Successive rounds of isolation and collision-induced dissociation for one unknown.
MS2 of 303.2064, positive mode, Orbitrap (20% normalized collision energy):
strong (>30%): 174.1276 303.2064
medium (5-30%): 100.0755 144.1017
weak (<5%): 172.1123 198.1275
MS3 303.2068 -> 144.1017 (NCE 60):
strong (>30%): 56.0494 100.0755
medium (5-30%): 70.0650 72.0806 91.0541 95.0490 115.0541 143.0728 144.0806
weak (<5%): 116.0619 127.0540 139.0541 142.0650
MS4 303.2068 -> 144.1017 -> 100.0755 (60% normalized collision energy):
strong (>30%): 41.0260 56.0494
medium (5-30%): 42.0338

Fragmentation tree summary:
C18H27N2O2+ -(C11H13N)-> C7H14NO2+ -(C2H4O)-> C5H10NO+
ADDUCT	[M+H]+
FORMULA	C18H26N2O2
NAME	1-(4-morpholinyl)-3-(2,3,5-trimethyl-1H-indol-1-yl)-2-propanol
SMILES	Cc1ccc2c(c1)c(C)c(C)n2CC(O)CN1CCOCC1
